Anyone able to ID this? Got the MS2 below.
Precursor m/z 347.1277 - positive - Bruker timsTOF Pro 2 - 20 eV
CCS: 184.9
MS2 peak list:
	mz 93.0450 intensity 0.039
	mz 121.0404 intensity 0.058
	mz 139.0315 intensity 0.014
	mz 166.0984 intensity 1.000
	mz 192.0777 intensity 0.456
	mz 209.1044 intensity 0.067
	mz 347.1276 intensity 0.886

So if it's [M+H]+, the molecule itself is 347.1277 - 1.0073 = 346.1204 Da.
formula_candidates=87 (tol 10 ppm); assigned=C17H19ClN4O2; error=+2.2 ppm; rdbe=10
So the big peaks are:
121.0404 C6H5N2O+, loss of C11H15ClN2O
93.0450 C5H5N2+, loss of C12H15ClN2O2
Here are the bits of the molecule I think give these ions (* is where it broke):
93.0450 *Nc1ccnc(*)c1
In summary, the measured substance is CN(C)C(=O)c1cc(NC(=O)NC(C)c2ccc(Cl)cc2)ccn1, of composition C17H19ClN4O2.
